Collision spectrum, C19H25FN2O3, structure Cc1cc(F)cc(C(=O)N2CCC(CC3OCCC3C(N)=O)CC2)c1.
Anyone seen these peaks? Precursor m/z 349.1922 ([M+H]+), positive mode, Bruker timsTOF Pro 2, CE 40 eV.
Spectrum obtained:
137.0400 (100, C8H6FO+), 109.0453 (19, C7H6F+), 241.1172 (3), 195.1498 (2), 264.1394 (2, C15H19FNO2+)
